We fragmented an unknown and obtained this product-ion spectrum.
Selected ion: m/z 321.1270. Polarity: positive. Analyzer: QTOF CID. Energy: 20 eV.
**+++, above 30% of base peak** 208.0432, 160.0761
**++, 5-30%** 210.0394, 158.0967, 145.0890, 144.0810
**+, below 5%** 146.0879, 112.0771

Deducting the [M+H]+ adduct from the precursor gives 321.1270 - 1.0073 = 320.1197 Da.
Formula: C16H20N2O3S, +0.8 ppm, RDBE 8 (one of 55 candidates at 10 ppm).
So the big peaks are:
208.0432 C10H10NO2S+, loss of C6H11NO
145.0890 C10H11N+, loss of C6H10NO3S
144.0810 C10H10N+, loss of C6H11NO3S
112.0771 C6H10NO+, loss of C10H11NO2S
Solution: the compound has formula C16H20N2O3S and SMILES Cc1c(S(=O)(=O)N2CCOCC23CC3)c2ccccc2n1C.
